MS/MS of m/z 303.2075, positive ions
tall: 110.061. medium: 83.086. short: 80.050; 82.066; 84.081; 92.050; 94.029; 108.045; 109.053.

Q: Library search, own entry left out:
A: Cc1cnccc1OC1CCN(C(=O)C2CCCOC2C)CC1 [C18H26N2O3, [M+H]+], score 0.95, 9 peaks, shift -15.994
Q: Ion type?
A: [M+H]+
Q: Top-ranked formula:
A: C18H26N2O2
Q: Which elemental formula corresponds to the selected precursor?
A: C18H27N2O2+
Q: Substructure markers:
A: 84.081 = tetrahydropyridinium (piperidine type)
Q: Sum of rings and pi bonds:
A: 7
Q: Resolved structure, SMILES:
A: Cc1cnccc1OC1CCN(C(=O)C(C)(C)C2CC2)CC1
Q: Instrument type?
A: Bruker timsTOF Pro 2
Q: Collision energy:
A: 60 eV
Q: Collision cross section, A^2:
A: 182.5
